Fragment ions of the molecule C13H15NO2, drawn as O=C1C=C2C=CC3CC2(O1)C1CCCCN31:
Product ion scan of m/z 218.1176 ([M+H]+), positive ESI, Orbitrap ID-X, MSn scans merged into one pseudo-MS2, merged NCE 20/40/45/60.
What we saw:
m/z 218.1177 (I 1000)
m/z 84.0804 (I 969)
m/z 56.0493 (I 184)
m/z 82.0648 (I 52)
m/z 172.1121 (I 46)
m/z 129.0697 (I 26)
m/z 162.0912 (I 22)
